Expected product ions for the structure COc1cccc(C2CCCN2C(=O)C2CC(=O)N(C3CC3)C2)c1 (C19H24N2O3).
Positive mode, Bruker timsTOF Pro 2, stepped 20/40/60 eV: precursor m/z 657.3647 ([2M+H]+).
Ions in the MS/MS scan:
LARGE (30-100%)	329.185 [C19H25N2O3+]
MEDIUM (5-30%)	161.097 [C11H13O+], 260.128 [C15H18NO3+], 300.160 [C18H22NO3+]
SMALL (0-5%)	70.065 [C4H8N+], 201.128
Collision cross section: 251.7
